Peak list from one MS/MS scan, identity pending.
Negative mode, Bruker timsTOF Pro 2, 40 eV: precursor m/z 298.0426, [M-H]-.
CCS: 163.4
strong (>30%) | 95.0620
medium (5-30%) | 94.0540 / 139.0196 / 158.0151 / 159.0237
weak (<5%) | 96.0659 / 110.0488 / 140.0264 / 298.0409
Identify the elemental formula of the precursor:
C12H13ClN3O2S-
Product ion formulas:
159.0237 C5H7N2O2S-; 95.0620 C5H7N2-; 94.0540 C5H6N2-
Single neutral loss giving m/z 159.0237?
C7H6ClN
Provide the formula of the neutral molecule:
C12H14ClN3O2S
Annotated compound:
N-(3-chloro-2-methylphenyl)-3,5-dimethyl-1H-pyrazole-4-sulfonamide
Structure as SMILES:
Cc1n[nH]c(C)c1S(=O)(=O)Nc1cccc(Cl)c1C
